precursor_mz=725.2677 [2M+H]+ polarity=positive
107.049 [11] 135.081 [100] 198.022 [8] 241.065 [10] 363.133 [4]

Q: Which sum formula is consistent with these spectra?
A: C18H22N2O4S
Q: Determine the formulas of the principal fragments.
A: 198.022 C8H8NO3S+; 135.081 C9H11O+; 107.049 C7H7O+
Q: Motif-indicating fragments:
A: 107.049 = hydroxybenzyl
Q: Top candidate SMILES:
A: CCOc1ccc(CN(C)C(=O)c2cccc(S(=O)(=O)NC)c2)cc1
Q: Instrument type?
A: Bruker timsTOF Pro 2
Q: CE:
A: 40 eV
Q: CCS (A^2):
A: 261.1
